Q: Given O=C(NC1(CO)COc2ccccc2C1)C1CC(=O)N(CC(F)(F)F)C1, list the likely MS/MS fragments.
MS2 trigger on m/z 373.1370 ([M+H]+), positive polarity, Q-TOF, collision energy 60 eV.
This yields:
strong [30-100%] | 77.039 91.055 105.070 107.050 112.037 115.055 117.070 133.065 145.065
medium [5-30%] | 79.054 92.031 127.055
Ion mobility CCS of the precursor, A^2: 173.7
